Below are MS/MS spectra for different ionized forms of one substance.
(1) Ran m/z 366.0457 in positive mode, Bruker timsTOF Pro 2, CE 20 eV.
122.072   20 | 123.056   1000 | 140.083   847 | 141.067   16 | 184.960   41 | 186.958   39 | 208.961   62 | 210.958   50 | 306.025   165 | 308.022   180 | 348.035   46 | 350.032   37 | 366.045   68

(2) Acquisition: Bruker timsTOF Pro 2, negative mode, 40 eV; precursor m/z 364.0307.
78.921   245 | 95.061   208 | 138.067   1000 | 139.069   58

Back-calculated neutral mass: 365.0384 from 366.0457 as [M+H]+; 365.0380 from 364.0307 as [M-H]-.
Formula: C15H16BrN3O3
Fragments: from the [M-H]- precursor, 138.067 C6H8N3O-, 95.061 C5H7N2-, 78.921 Br-
Smiles: Cn1nc(C(=O)NC(CC(=O)O)c2cccc(Br)c2)cc1C
